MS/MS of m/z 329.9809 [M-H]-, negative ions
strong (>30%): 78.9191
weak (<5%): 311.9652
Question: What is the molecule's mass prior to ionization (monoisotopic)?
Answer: 330.9878
Question: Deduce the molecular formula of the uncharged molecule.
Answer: C12H14BrNO3S
Question: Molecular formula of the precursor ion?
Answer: C12H13BrNO3S-
Question: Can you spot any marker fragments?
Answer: 78.9191 = bromide
Question: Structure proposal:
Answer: Cc1sc(C(=O)N2CCCCC2C(=O)O)cc1Br
Question: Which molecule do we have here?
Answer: 1-(4-bromo-5-methylthiophene-2-carbonyl)piperidine-2-carboxylic acid
Question: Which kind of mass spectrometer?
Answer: Bruker timsTOF Pro 2
Question: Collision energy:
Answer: 40 eV
Question: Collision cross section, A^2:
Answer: 166.2
